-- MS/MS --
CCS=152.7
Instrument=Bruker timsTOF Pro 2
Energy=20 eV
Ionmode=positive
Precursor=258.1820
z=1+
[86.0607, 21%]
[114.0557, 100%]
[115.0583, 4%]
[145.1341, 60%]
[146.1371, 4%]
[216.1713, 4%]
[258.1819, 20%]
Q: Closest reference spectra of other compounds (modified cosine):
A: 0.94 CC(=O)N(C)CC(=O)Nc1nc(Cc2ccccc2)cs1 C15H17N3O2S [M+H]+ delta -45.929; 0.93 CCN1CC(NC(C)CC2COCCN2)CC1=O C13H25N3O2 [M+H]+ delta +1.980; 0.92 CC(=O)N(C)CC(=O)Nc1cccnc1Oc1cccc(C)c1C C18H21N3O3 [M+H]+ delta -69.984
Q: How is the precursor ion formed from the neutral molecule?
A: [M+H]+
Q: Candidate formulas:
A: C12H23N3O3 (+3.0 ppm), C10H20FN7 (-6.6 ppm), C12H23F4N (-7.5 ppm)
Q: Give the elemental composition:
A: C12H23N3O3
Q: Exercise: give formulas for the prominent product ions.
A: 216.1713 C10H22N3O2+, 145.1341 C7H17N2O+, 114.0557 C5H8NO2+, 86.0607 C4H8NO+
Q: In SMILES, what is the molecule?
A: CC(=O)N(C)CC(=O)N1CCN(CC(C)O)CC1
Q: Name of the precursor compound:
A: N-(2-{4-[(2S)-2-hydroxypropyl]piperazin-1-yl}-2-oxoethyl)-N-methylacetamide
